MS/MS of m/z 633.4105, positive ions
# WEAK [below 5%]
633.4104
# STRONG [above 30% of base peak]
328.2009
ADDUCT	[2M+Na]+
FORMULA	C17H27N3O2
INSTRUMENT	Bruker timsTOF Pro 2
COLLISION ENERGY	20/40/60 eV combined
CCS	253.2
